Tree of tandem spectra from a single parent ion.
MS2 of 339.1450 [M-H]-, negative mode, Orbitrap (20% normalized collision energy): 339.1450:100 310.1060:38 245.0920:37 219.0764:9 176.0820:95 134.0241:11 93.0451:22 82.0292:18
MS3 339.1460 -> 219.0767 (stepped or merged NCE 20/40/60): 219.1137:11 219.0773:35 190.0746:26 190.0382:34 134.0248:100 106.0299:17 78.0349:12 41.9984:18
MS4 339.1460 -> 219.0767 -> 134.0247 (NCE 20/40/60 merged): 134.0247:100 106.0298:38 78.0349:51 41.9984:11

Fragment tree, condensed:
C18H19N4O3- -(C7H8N2)-> C11H11N2O3- -(C4H7NO)-> C7H4NO2-
1. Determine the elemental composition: C18H20N4O3
2. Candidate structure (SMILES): CCOc1ccc(NC(=O)N2CCN(c3cccnc3)C(=O)C2)cc1
